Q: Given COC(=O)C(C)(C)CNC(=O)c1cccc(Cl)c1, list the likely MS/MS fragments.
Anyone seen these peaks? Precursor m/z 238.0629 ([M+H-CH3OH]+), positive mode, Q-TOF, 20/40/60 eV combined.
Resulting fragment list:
74.016 / 0.037
75.024 / 0.089
111.000 / 0.628
138.996 / 1.000
210.069 / 0.214
238.064 / 0.027
CCS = 163.1
